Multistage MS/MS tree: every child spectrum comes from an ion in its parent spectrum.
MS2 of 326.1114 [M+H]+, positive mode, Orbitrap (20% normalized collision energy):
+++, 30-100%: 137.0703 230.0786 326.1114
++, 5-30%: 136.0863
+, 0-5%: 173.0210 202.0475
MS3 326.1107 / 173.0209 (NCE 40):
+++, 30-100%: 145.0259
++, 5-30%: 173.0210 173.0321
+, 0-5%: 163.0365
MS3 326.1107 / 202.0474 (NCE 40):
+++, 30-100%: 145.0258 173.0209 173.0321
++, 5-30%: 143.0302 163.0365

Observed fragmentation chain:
C15H15F3N3O2+, minus C7H11N3O gives C8H4F3O+
C15H15F3N3O2+, minus C6H8N2O gives C9H7F3NO+
Candidate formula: C15H14F3N3O2. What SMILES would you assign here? O=C(NCCCn1ncccc1=O)c1ccc(C(F)(F)F)cc1.
